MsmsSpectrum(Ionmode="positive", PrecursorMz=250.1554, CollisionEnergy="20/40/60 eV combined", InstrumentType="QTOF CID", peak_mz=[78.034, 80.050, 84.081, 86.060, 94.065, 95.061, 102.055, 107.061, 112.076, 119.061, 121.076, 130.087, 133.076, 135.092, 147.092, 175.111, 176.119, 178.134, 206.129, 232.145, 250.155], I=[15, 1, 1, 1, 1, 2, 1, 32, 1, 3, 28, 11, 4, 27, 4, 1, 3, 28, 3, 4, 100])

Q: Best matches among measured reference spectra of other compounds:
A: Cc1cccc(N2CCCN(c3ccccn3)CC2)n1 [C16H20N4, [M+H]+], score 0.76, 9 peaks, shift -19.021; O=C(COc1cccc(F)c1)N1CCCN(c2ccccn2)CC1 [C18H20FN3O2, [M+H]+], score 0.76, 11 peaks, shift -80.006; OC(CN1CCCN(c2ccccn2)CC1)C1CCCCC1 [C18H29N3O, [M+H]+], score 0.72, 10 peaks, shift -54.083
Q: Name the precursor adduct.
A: [M+H]+
Q: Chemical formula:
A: C13H19N3O2
Q: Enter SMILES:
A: CC(O)C(=O)N1CCCN(c2ccccn2)CC1
